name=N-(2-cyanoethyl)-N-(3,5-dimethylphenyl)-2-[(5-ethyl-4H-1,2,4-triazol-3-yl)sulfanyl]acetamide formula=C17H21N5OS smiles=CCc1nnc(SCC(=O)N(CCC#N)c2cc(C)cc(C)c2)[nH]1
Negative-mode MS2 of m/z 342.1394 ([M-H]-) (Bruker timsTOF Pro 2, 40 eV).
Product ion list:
m/z (Th),I(rel),Ion
99.015,0.21,
99.018,0.06,
112.982,0.10,
120.079,0.02,
127.021,0.70,
128.029,1.00,C4H6N3S-
140.029,0.86,C5H6N3S-
142.044,0.04,C5H8N3S-
168.024,0.86,C6H6N3OS-
215.131,0.48,
CCS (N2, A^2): 181.5
